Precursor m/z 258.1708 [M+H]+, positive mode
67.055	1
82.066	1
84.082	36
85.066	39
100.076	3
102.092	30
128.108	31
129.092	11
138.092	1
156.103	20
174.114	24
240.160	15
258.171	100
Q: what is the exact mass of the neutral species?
257.1627
Chemical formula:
C13H23NO4
Top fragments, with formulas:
240.160 C13H22NO3+, 174.114 C8H16NO3+, 156.103 C8H14NO2+, 129.092 C7H13O2+, 128.108 C7H14NO+, 102.092 C5H12NO+, 85.066 C5H9O+, 84.082 C5H10N+
Can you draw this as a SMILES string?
CC(OCC1CCCO1)C(=O)N1CCCC1CO
MS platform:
Bruker timsTOF Pro 2
Collision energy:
20/40/60 eV combined
Collision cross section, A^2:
155.1
